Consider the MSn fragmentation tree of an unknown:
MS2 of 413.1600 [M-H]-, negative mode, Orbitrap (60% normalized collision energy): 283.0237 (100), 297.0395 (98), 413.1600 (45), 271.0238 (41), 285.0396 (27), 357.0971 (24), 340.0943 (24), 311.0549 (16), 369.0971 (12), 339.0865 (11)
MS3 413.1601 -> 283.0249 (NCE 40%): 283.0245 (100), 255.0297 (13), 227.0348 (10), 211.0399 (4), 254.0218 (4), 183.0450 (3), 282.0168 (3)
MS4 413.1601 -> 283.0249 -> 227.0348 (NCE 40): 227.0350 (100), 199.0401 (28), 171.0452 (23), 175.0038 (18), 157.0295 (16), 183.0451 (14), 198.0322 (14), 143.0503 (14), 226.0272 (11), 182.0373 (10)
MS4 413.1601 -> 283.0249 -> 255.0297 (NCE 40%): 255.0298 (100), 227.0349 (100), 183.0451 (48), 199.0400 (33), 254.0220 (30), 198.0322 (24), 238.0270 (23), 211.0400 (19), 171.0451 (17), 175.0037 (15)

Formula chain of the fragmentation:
C23H25O7- -(C8H18O)-> C15H7O6- -(C2O2)-> C13H7O4-
C23H25O7- -(C8H18O)-> C15H7O6- -(CO)-> C14H7O5-
{"formula": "C23H26O7", "name": "Garcinone C", "smiles": "CC(C)=CCc1c(O)cc2oc3cc(O)c(O)c(CCC(C)(C)O)c3c(=O)c2c1O", "main_family": "Clusiaceae"}
